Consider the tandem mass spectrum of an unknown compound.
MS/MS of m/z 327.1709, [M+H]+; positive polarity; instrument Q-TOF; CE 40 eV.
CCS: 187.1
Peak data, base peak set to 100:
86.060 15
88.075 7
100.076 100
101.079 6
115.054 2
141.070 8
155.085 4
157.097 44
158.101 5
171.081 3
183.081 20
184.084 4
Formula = C19H22N2O3
Smiles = O=C(CN1CCc2cc(-c3ccccc3)oc2C1)N1CCOCC1
